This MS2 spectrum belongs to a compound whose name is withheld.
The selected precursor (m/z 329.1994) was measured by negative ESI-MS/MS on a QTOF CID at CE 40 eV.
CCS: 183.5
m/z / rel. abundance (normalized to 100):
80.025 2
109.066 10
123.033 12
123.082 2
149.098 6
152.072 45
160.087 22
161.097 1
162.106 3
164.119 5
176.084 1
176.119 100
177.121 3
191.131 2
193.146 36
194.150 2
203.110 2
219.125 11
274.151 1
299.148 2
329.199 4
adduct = [M-H]-
formula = C18H26N4O2
smiles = CCCc1occc1C(=O)N1CCCCC1c1n[nH]c(C(C)C)n1
